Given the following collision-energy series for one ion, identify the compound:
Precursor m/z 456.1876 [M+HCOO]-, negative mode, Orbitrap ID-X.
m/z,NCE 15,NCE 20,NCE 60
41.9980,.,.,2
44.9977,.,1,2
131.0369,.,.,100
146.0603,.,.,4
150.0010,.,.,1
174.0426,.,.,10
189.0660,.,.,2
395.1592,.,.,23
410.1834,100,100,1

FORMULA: C21H25N5O4
SMILES: COc1ccc2cc(C(=O)NC3CCN(c4cn(C)c(=O)n(C)c4=O)CC3)[nH]c2c1
